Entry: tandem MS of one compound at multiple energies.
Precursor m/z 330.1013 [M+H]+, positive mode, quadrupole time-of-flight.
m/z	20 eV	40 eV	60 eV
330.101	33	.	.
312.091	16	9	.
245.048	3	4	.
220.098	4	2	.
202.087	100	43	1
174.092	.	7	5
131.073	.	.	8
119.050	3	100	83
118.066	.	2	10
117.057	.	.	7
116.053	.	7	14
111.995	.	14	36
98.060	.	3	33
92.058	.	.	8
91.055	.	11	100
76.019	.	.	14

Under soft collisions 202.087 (C12H12NO2+) leads; under hard collisions 91.055 (C7H7+) leads.
1. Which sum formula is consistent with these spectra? C17H16ClN3O2
2. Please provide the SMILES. O=C(Nc1ccc(Cl)cn1)c1cccc(CN2CCCC2=O)c1
